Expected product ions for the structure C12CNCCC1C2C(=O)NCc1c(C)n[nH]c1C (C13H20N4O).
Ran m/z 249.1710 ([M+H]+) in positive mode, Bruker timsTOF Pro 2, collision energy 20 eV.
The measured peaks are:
S (>30%): 109.076, 249.172 | M (5-30%): 220.145, 97.077, 141.103, 153.103 | W (<5%): 112.076, 124.077
